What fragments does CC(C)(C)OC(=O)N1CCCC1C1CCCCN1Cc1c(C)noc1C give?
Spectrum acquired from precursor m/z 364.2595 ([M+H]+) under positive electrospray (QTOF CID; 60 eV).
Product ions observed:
small peaks (up to 5%) | 67.055 [C5H7+] 79.055 [C6H7+] 93.070 [C7H9+] 109.102 [C8H13+] 121.102 [C9H13+] 136.112 [C9H14N+] 153.139 [C9H17N2+]
mid-size peaks (5 to 30%) | 70.065 [C4H8N+] 84.081 [C5H10N+] 96.081 [C6H10N+] 110.097 [C7H12N+] 126.128 [C8H16N+] 155.155 [C9H19N2+]
big peaks (over 30%) | 68.050 [C4H6N+] 110.060 [C6H8NO+] 138.128 [C9H16N+]
